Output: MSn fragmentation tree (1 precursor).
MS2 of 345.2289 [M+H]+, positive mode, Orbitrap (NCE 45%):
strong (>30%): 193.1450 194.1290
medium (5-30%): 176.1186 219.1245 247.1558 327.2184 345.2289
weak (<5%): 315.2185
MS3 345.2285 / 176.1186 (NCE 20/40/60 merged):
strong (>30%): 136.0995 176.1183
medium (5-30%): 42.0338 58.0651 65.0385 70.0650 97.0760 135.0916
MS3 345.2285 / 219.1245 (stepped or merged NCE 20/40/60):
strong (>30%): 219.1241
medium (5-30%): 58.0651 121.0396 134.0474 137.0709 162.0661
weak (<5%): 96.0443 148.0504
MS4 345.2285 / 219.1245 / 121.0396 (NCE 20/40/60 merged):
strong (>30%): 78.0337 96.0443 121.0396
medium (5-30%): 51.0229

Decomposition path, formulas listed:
C19H29N4O2+, minus C9H15NO2 gives C10H14N3+
C19H29N4O2+, minus C8H14O gives C11H15N4O+, minus C5H10N2 gives C6H5N2O+
What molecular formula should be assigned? C19H28N4O2
Proposed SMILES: CN1CCN(c2ccnc(NC(=O)C3CC3C3CCOCC3)c2)CC1
